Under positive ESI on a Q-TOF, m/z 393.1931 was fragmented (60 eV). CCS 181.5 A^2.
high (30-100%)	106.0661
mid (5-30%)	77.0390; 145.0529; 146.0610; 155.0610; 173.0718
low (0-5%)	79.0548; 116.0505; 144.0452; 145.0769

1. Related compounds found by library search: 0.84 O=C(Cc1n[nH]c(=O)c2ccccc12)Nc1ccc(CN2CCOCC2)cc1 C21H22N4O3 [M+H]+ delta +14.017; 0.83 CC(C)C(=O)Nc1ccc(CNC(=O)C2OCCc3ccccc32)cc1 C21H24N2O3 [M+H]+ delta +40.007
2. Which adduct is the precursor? [M+H]+
3. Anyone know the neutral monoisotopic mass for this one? 392.1848
4. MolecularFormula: C22H24N4O3
5. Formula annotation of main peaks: 173.0718 C10H9N2O+, 146.0610 C9H8NO+, 106.0661 C7H8N+
6. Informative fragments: 77.0390 = phenyl
7. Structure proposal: Cn1nc(CC(=O)Nc2ccc(CN3CCOCC3)cc2)c2ccccc2c1=O
8. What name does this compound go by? 2-(3-methyl-4-oxo-3,4-dihydrophthalazin-1-yl)-N-{4-[(morpholin-4-yl)methyl]phenyl}acetamide
